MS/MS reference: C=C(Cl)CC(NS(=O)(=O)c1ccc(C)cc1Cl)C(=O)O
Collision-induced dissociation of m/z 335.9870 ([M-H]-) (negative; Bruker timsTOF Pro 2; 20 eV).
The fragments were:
(95.0141 | 0.03) C5H3O2-,(125.0157 | 0.04) C7H6Cl-,(188.9785 | 1.00) C7H6ClO2S-,(203.9892 | 0.51) C7H7ClNO2S-,(236.0390 | 0.06) C11H10NO3S-,(256.0211 | 0.49) C11H11ClNO2S-,(300.0110 | 0.67) C12H11ClNO4S-,(335.9877 | 0.26) C12H12Cl2NO4S-
CCS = 169.3
